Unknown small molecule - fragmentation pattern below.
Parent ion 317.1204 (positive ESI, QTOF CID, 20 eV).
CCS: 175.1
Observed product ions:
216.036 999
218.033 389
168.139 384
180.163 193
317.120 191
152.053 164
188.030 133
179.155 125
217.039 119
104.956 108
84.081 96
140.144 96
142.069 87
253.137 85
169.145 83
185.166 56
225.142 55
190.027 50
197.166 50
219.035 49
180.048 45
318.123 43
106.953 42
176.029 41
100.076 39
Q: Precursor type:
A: [M+H]+
Q: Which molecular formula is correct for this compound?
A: C13H21ClN4OS
Q: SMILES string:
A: CC(C)CNC(=O)C1(NCc2nnsc2Cl)CCCC1
